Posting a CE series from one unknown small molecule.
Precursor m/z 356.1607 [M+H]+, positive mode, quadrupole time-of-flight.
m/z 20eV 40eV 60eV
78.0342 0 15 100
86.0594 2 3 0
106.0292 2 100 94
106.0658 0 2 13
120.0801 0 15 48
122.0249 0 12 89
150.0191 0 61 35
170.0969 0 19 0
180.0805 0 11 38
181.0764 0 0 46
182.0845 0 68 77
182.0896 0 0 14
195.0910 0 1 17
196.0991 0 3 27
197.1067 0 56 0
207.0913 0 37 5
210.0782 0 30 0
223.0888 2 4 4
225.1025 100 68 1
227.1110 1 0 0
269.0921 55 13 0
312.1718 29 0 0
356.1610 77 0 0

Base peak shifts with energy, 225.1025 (C14H13N2O+) first, then 78.0342 (C5H4N+) at the top of the ramp.
{"fragments": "312.1718 C18H22N3O2+, 269.0921 C15H13N2O3+, 225.1025 C14H13N2O+, 182.0845 C12H10N2+, 181.0764 C12H9N2+, 170.0969 C12H12N+, 150.0191 C7H4NO3+, 122.0249 C6H4NO2+", "formula": "C19H21N3O4", "smiles": "Cc1ccc(CN2CCOCC2)cc1NC(=O)c1ccc(C(=O)O)nc1"}
